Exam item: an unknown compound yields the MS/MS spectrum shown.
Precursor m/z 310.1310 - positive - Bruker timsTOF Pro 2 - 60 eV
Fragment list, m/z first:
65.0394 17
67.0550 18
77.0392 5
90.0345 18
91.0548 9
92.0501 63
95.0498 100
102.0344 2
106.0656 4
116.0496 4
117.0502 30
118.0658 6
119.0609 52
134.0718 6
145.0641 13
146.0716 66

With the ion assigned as [M+H]+, the free molecule has mass 310.1310 - 1.0073 = 309.1237.
Within 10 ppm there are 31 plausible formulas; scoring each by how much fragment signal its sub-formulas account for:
C13H16FN5O3 0.0 ppm, 93%
C14H20N3O3P -1.6 ppm, 93%
C15H20ClN3O2 -2.2 ppm, 93%
C16H15N5O2 +3.7 ppm, 93%
Tied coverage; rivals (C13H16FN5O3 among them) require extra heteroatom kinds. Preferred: C16H15N5O2, +3.7 ppm, RDBE 12.
Can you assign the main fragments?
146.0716 C8H8N3+, loss of C8H8N2O2
134.0718 C7H8N3+, loss of C9H8N2O2
119.0609 C7H7N2+, loss of C9H9N3O2
95.0498 C6H7O+, loss of C10H9N5O
77.0392 C6H5+, loss of C10H11N5O2
67.0550 C5H7+, loss of C11H9N5O2
65.0394 C5H5+, loss of C11H11N5O2
Candidate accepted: Cc1cnc2c(cnn2Cc2nc(C(C)c3ccco3)no2)c1, C16H15N5O2.
